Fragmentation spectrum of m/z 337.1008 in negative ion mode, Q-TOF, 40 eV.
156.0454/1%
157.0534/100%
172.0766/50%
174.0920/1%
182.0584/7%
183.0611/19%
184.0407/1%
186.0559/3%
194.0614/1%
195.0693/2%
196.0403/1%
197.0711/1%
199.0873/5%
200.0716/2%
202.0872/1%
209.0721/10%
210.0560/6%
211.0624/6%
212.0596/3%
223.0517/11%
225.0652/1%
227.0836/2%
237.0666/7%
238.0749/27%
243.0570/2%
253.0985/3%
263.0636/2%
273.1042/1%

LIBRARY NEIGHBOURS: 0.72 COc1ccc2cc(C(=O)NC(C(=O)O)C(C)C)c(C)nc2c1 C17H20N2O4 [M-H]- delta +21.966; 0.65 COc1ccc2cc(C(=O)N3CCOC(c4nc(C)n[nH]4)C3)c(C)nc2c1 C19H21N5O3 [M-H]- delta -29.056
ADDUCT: [M-H]-
FORMULA: C16H16F2N2O4
FRAGMENTS: 238.0749 C14H10N2O2-; 172.0766 C11H10NO-; 157.0534 C10H7NO-
SMILES: COc1ccc2cc(C(=O)NC(CC(F)F)C(=O)O)c(C)nc2c1
